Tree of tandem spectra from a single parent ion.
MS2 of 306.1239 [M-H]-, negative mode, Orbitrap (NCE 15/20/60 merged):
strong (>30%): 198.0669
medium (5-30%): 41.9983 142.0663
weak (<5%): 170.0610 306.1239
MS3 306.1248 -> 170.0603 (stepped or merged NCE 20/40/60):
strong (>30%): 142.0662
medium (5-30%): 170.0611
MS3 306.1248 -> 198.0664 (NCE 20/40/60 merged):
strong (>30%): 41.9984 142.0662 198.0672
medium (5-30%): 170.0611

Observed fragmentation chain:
C18H16N3O2- -(C7H8O)-> C11H8N3O-
1. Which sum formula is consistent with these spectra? C18H17N3O2
2. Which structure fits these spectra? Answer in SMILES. Cc1cc(NNC(=O)OCc2ccccc2)c2ccccc2n1
3. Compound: benzyl 2-(2-methyl-4-quinolinyl)hydrazinecarboxylate
